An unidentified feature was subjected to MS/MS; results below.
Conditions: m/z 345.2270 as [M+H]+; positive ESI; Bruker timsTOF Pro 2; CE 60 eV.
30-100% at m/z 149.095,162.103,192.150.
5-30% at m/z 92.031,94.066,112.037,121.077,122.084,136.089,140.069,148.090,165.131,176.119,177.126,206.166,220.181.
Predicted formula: C17H27F3N4. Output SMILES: Cc1nc(N2CCCN(CC(F)(F)F)CC2)nc(C)c1CC(C)C.
